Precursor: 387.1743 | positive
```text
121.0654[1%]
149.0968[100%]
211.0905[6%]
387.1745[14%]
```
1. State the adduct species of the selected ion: [M+H]+
2. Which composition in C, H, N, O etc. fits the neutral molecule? C21H26N2O3S
3. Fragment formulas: 211.0905 C10H15N2OS+; 149.0968 C10H13O+
4. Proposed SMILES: COc1ccc(C(C)(C)C(=O)N2CCC(NC(=O)c3ccsc3)CC2)cc1
5. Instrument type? Bruker timsTOF Pro 2
6. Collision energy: 20 eV
7. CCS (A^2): 194.2
